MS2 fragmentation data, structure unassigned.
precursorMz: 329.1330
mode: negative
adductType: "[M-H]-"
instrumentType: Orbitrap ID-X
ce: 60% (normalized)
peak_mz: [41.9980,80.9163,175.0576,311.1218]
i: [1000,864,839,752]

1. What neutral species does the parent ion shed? H2O (water) to 311.1218
2. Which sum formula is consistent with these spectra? C18H22N2O2S
3. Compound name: 5-benzyl-2-[(2,2-dimethylpropanoyl)amino]-4-methyl-3-thiophenecarboxamide
4. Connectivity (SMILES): Cc1c(Cc2ccccc2)sc(NC(=O)C(C)(C)C)c1C(N)=O
